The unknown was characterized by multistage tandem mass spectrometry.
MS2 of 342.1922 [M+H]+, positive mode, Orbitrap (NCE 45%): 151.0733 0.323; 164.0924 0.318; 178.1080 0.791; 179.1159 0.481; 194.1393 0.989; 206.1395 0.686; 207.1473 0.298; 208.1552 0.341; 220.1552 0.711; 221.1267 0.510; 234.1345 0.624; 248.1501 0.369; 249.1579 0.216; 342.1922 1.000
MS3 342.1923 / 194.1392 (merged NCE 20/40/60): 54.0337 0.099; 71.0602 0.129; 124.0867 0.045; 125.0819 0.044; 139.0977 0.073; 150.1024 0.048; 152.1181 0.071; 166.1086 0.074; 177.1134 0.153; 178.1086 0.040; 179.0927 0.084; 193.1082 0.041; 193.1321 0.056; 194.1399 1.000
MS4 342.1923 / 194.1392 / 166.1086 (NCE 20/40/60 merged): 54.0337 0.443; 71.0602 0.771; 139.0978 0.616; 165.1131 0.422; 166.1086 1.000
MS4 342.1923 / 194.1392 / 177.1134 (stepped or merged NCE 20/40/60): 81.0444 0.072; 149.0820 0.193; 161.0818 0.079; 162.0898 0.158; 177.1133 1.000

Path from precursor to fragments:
C18H24N5O2+, minus C9H8O2 gives C9H16N5+, minus C2H4 gives C7H12N5+
C18H24N5O2+, minus C9H8O2 gives C9H16N5+, minus H3N gives C9H13N4+
{"formula": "C18H23N5O2", "smiles": "CN(C)c1nc(N2CCCC2)ncc1NC(=O)COc1ccccc1"}
